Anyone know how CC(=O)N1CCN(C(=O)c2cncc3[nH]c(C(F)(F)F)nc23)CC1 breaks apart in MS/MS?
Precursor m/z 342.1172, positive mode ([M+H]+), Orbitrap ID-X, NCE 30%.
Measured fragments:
abundant [> 30 %]: 232.0332	300.1071 | less abundant [5–30 %]: 87.0916	129.1022	214.0226	257.0646	342.1174 | low abundance [≤ 5 %]: 283.0806
